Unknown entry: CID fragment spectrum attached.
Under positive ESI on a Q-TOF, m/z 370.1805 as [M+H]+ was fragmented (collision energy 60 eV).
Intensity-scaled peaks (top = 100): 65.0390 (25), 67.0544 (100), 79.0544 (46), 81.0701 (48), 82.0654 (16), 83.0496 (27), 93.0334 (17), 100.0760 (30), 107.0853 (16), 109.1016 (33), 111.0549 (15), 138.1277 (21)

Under [M+H]+, neutral M equals 370.1805 - 1.0073 = 369.1732 Da.
61 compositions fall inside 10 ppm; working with C17H27N3O4S (+2.7 ppm; RDBE 6).
Interpretation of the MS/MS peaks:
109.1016 C8H13+, loss of C9H15N3O4S
83.0496 C5H7O+, loss of C12H21N3O3S
81.0701 C6H9+, loss of C11H19N3O4S
79.0544 C6H7+, loss of C11H21N3O4S
67.0544 C5H7+, loss of C12H21N3O4S
Portions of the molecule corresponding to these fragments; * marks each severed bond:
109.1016 *CC1CCC2CC2C1
83.0496 *CC1CCC(*)O1
81.0701 *CCC1CC1C*
79.0544 *CCC1CC1C*
Result: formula C17H27N3O4S, SMILES Cc1noc(C2CCC(CN(CC3CCC4CC4C3)S(C)(=O)=O)O2)n1
